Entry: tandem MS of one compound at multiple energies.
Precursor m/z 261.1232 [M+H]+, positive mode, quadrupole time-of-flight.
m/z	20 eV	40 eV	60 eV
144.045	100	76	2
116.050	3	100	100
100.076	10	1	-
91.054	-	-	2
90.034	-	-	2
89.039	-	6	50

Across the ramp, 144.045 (C9H6NO+) is the base peak at the low end and 116.050 (C8H6N+) at the high end.
FRAGMENTS: 144.045 C9H6NO+; 116.050 C8H6N+; 100.076 C5H10NO+
FORMULA: C14H16N2O3
SMILES: CC(CCC(=O)O)NC(=O)c1cccc2cc[nH]c12
NAME: 4-[(1H-indol-7-yl)formamido]pentanoic acid
